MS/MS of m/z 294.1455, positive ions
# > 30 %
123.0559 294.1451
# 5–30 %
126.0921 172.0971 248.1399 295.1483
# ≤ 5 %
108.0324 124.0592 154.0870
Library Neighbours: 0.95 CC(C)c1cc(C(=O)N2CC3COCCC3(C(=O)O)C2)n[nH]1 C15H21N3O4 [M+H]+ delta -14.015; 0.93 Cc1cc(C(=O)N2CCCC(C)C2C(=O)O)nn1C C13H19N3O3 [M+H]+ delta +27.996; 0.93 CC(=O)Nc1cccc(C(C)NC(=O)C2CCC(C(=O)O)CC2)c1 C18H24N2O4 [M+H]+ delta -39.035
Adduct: [M+H]+
Candidate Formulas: C11H20FN3O5 (-1.6 ppm), C14H19N3O4 (+2.3 ppm), C9H20ClN7O2 (+5.2 ppm); 20 CHNOPSFCl formulas within 10 ppm
Formula: C14H19N3O4
Smiles: CCc1cc(C(=O)N2CC3COCCC3(C(=O)O)C2)n[nH]1
Instrument: Bruker timsTOF Pro 2
Collision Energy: stepped 20/40/60 eV
Ccs: 168.2
